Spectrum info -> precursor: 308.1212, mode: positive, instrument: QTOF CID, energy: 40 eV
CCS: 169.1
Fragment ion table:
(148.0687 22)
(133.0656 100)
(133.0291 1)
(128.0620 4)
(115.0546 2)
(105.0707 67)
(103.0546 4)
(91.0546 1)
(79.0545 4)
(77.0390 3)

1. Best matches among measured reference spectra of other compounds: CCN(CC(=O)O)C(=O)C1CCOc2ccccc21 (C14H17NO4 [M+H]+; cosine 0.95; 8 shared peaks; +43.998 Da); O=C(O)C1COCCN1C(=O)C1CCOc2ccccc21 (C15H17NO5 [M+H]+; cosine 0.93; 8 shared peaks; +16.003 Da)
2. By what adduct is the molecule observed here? [M+H]+
3. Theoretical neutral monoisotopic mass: 307.1132
4. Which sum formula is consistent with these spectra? C15H15F2N3O2
5. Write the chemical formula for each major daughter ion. 148.0687 C5H8F2N3+, 128.0620 C5H7FN3+, 103.0546 C8H7+
6. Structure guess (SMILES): O=C(Nc1ccn(CC(F)F)n1)C1CCOc2ccccc21
7. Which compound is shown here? N-[1-(2,2-difluoroethyl)-1H-pyrazol-3-yl]-3,4-dihydro-2H-1-benzopyran-4-carboxamide
